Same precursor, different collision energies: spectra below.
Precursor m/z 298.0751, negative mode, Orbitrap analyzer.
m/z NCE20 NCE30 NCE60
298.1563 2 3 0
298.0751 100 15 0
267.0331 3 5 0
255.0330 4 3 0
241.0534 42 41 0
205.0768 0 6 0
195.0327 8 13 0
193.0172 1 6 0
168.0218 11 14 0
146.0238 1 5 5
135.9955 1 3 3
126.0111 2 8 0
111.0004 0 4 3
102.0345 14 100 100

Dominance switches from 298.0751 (C16H13ClN3O-) to 102.0345 (C7H4N-) across the collision energy range.
Q: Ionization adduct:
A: [M-H]-
Q: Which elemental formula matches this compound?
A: C16H14ClN3O
Q: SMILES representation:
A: CNC(=O)c1cc(Cl)ccc1NCc1ccc(C#N)cc1
